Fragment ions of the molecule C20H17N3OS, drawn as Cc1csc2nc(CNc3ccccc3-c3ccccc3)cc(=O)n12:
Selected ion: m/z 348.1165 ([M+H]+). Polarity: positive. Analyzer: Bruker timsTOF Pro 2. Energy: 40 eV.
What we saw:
m/z       I         label
-----------------------------
115.033   7
151.033   31        C7H7N2S+
168.081   33        C12H10N+
169.089   100       C12H11N+
178.065   8
179.028   26        C8H7N2OS+
180.082   7         C13H10N+
192.081   7
205.088   5
206.097   49
217.089   14
234.092   28
